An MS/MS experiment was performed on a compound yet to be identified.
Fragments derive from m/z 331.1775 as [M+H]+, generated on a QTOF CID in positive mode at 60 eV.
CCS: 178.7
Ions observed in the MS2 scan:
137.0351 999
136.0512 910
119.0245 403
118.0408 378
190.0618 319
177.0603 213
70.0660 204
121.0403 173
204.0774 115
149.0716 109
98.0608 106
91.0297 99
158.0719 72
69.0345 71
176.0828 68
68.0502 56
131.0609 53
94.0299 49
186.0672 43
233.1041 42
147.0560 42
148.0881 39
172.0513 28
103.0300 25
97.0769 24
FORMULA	C17H22N4O3
SMILES	CCC(=O)N1CCC(c2nc(-c3ccnc(OC(C)C)c3)no2)C1
